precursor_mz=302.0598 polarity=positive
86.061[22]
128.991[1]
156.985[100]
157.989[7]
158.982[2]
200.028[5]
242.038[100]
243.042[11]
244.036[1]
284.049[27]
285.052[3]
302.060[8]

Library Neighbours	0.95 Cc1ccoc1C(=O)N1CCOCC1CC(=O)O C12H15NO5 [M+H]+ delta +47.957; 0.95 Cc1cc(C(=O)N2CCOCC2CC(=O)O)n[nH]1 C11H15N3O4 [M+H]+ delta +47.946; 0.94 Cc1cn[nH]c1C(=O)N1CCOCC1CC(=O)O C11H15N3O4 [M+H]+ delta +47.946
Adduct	[M+H]+
Candidate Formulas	C9H14F3N3OS2 (-1.7 ppm), C14H9ClFN5 (-1.8 ppm), C13H13ClFNO4 (+2.7 ppm), C8H16ClN3O5S (+8.7 ppm); 54 CHNOPSFCl formulas within 10 ppm
Formula	C13H13ClFNO4
Fragments	284.049 C13H12ClFNO3+; 242.038 C11H10ClFNO2+; 200.028 C9H8ClFNO+; 156.985 C7H3ClFO+; 86.061 C4H8NO+
Smiles	O=C(O)CC1COCCN1C(=O)c1ccc(F)c(Cl)c1
Instrument	Bruker timsTOF Pro 2
Collision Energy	20 eV
Ccs	162.7
